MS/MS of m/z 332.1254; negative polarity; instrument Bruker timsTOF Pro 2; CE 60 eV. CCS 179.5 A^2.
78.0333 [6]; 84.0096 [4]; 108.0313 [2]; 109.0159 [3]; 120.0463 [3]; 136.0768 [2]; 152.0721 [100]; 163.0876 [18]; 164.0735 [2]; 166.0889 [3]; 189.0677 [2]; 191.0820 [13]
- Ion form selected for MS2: [M-H]-
- Identify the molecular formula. C16H19N3O5
- Major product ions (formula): 163.0876 C9H11N2O-; 152.0721 C8H10NO2-; 84.0096 C3H2NO2-
- Loss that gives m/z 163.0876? C7H7NO4
- Give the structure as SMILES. O=C(CN1C(=O)C2CCCCC2C1=O)NC(=O)NCc1ccco1
